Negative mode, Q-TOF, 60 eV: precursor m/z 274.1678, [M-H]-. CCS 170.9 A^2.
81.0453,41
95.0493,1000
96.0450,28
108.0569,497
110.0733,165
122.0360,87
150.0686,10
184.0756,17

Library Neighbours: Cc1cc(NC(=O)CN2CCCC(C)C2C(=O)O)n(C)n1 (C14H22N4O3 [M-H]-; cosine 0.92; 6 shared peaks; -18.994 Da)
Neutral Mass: 275.1746
Formula: C14H21N5O
Fragments: 122.0360 C5H4N3O-; 110.0733 C5H8N3-; 108.0569 C5H6N3-
Smiles: Cc1cc(NC(=O)CCc2c(C)nn(C)c2C)n(C)n1
